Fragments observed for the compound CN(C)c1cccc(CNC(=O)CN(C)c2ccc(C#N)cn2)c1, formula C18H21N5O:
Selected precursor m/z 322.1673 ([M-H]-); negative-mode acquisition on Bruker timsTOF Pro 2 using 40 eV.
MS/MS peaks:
strong (>30%): 103.0304
medium (5-30%): 105.0458 131.0489 132.0558 157.0263 172.0527
weak (<5%): 132.0452 146.0750
